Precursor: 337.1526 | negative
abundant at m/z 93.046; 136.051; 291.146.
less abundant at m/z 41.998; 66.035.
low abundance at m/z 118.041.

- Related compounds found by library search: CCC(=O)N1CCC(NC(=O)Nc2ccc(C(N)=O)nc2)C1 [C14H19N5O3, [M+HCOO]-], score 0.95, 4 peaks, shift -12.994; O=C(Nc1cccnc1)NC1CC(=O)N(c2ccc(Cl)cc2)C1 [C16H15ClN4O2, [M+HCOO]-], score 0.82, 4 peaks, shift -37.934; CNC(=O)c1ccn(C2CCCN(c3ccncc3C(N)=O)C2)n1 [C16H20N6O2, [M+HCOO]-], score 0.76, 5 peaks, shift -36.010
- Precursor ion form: [M+HCOO]-
- Formula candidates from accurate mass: C11H21FN4O4 (-1.0 ppm), C12H25N2O4P (-2.7 ppm), C14H20N4O3 (+2.9 ppm), C12H22F2N4S (+3.7 ppm); 6 CHNOPSFCl formulas within 5 ppm
- What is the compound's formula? C14H20N4O3
- Which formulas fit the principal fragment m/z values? 291.146 C14H19N4O3-, 136.051 C6H6N3O-, 93.046 C5H5N2-, 66.035 C4H4N-, 41.998 CNO-
- What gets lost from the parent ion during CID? CH2O2 (formic acid from the adduct) to 291.146
- Write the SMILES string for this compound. CC1(C)CC(NC(=O)Nc2ccc(C(N)=O)nc2)CCO1
- Instrument: Orbitrap ID-X, MSn scans merged into one pseudo-MS2
- Energy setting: merged NCE 15/20/40/60
